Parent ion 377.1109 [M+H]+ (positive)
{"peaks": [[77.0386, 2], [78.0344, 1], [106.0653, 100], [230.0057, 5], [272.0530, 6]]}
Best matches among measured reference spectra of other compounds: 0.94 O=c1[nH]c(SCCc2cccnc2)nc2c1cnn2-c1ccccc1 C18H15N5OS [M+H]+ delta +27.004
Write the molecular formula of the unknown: C17H20N4O2S2
Product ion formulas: 272.0530 C10H14N3O2S2+; 106.0653 C7H8N+
SMILES: c1(SCCc2ccncc2)nc2cc(S(N)(=O)=O)ccc2n1CCC
Instrument: Bruker timsTOF Pro 2
Which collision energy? 40 eV
CCS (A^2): 182.0
